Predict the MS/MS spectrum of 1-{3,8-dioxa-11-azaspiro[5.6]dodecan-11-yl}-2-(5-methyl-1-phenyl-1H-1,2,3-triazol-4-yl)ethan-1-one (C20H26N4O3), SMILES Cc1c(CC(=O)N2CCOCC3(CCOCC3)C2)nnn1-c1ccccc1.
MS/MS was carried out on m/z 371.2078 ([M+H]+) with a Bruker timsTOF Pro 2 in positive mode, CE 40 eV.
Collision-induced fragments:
ABUNDANT, over 30%: 144.0816 | LESS ABUNDANT, 5 to 30%: 79.0557 [C6H7+] / 81.0713 [C6H9+] / 93.0710 [C7H9+] / 111.0813 [C7H11O+] / 172.0764 / 172.1343 [C9H18NO2+] / 174.0924 | LOW ABUNDANCE, up to 5%: 91.0552 [C7H7+] / 109.0656 [C7H9O+] / 118.0667 / 143.0737
